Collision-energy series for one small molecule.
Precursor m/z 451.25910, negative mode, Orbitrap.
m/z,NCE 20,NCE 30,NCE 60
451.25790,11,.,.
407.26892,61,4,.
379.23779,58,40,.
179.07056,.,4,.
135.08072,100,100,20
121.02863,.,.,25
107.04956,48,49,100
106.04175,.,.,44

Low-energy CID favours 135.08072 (C9H11O-), whereas high-energy CID favours 107.04956 (C7H7O-).
Adduct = [M-H]-
Fragments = 407.26892 C26H35N2O2-; 379.23779 C24H31N2O2-; 135.08072 C9H11O-; 121.02863 C7H5O2-; 107.04956 C7H7O-; 106.04175 C7H6O-
Formula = C27H36N2O4
Class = Phenylpiperidines
Np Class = Terpenoids / Diterpenoids
Smiles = CCOc1cc(CC(=O)NC(CC(C)C)c2ccccc2N2CCCCC2)ccc1C(=O)O
Name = Repaglinide
Reported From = Salvia regla
